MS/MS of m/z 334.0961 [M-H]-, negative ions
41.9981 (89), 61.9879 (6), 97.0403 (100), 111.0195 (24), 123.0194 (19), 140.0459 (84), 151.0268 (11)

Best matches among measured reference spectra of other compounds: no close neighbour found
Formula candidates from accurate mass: C11H23F2NO4S2 (-0.8 ppm), C16H18ClN3O3 (-0.9 ppm), C9H15ClFN9O2 (+3.7 ppm), C12H19F2N5S2 (-4.8 ppm); 32 CHNOPSFCl formulas within 5 ppm
Formula: C16H18ClN3O3
Which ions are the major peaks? 140.0459 C5H6N3O2-, 97.0403 C4H5N2O-, 41.9981 CNO-
Connectivity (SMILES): CCCC(C(=O)NCc1cc(=O)[nH]c(=O)[nH]1)c1ccc(Cl)cc1
Instrument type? Orbitrap ID-X
Collision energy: NCE 60
